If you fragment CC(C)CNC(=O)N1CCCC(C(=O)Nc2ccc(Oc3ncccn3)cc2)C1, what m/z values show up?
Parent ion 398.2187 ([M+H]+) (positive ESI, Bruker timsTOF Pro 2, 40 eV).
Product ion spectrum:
84.081 (100, C5H10N+), 112.076 (41, C6H10NO+), 183.150 (9, C10H19N2O+), 188.082 (24, C10H10N3O+), 211.145 (16, C11H19N2O2+), 214.062 (23, C11H8N3O2+), 281.140 (13, C16H17N4O+), 282.124 (12, C16H16N3O2+)
CCS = 208.5
